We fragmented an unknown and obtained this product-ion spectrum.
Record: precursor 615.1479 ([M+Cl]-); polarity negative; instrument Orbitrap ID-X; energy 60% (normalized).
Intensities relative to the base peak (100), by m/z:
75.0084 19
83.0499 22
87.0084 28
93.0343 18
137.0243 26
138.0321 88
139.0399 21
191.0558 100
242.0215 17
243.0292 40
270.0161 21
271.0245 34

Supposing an [M+Cl]- ion, M works out to 615.1479 - 34.9694 = 580.1785 Da.
5 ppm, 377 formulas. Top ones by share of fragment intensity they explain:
C27H31F2N2O8P -0.2 ppm, 100%
C25H28N10O3S2 -0.4 ppm, 100%
C27H32O14 -1.2 ppm, 100%
Tied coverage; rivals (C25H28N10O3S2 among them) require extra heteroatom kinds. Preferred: C27H32O14, -1.2 ppm, RDBE 12.
Key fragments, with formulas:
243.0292 C13H7O5-, loss of C14H25ClO9
191.0558 C7H11O6-, loss of C20H21ClO8
139.0399 C7H7O3-, loss of C20H25ClO11
138.0321 C7H6O3-, loss of C20H26ClO11
137.0243 C7H5O3-, loss of C20H27ClO11
93.0343 C6H5O-, loss of C21H27ClO13
87.0084 C3H3O3-, loss of C24H29ClO11
83.0499 C5H7O-, loss of C22H25ClO13
75.0084 C2H3O3-, loss of C25H29ClO11
Observed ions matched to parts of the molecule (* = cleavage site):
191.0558 *OC(=O)C1(O)C(O)CCC(O)C1O
139.0399 *OCc1cc(O)ccc1O*
138.0321 *OCc1cc(O)ccc1O*
137.0243 *OCc1cc(O)ccc1O*
Assign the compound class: Organooxygen compounds / Carbohydrates and carbohydrate conjugates
Pretty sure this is O1C(COC(=O)c2ccccc2)C(O)C(O)C(O)C1Oc1ccc(O)cc1COC(=O)C1(O)C(O)CCC(O)C1O - formula checks out as C27H32O14.
